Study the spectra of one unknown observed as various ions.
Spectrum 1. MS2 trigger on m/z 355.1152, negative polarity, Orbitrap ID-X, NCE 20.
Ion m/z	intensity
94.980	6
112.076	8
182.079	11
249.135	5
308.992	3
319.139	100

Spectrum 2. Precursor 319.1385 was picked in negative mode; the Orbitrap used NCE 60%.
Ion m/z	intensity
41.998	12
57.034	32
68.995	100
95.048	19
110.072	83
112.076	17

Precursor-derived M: 320.1458 from 355.1152 as [M+Cl]-, 320.1458 from 319.1385 as [M-H]-.
formula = C13H19F3N4O2
fragments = from the [M-H]- precursor, 112.076 C6H10NO-, 110.072 C5H8N3-, 95.048 C4H5N3-, 68.995 CF3-, 57.034 C3H5O-
smiles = C1CCN(C(=O)Nc2cc(C)nn2C)CCC1(O)C(F)(F)F
